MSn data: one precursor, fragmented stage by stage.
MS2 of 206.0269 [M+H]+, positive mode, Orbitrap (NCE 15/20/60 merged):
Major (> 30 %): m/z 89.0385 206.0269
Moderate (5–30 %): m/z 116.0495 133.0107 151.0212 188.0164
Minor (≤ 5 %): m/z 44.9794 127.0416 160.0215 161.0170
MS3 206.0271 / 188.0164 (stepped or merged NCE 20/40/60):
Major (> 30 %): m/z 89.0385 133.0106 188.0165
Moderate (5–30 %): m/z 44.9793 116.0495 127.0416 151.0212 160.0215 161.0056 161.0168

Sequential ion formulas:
C10H8NO2S+, minus H2O gives C10H6NOS+
FORMULA: C10H7NO2S
SMILES: OC(=O)c1ncsc1-c1ccccc1
